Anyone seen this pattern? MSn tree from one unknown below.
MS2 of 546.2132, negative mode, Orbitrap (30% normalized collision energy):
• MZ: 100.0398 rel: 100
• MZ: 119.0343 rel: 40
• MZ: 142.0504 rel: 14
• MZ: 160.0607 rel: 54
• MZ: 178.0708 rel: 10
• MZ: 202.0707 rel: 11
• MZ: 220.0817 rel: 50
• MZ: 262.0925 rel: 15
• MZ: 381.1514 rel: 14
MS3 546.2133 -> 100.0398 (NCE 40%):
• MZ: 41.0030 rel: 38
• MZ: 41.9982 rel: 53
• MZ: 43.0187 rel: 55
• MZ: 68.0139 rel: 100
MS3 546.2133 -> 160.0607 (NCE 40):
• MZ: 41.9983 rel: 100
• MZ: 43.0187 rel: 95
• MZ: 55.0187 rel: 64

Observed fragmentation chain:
C19H36N3O15- -(C15H30N2O13)-> C4H6NO2-
C19H36N3O15- -(C13H26N2O11)-> C6H10NO4-
{"adduct": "[M+HCOO]-", "formula": "C18H35N3O13", "class": "Organooxygen compounds / Carbohydrates and carbohydrate conjugates", "name": "D-Glucosaminide", "smiles": "OCC1OC(OC2C(CO)OC(OC3C(CO)OC(O)C(N)C3O)C(N)C2O)C(N)C(O)C1O"}
